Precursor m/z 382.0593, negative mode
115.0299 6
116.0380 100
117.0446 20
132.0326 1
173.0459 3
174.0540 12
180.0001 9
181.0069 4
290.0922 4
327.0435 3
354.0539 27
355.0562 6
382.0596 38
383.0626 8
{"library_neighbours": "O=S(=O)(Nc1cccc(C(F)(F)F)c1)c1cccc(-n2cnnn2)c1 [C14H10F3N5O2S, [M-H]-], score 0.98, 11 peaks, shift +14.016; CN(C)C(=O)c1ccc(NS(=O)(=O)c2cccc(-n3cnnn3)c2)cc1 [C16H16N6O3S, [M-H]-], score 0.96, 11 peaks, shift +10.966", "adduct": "[M-H]-", "formula": "C15H12F3N5O2S", "smiles": "Cc1ccc(NS(=O)(=O)c2cccc(-n3cnnn3)c2)cc1C(F)(F)F", "instrument": "Bruker timsTOF Pro 2", "collision_energy": "20/40/60 eV combined", "ccs": "179.1"}
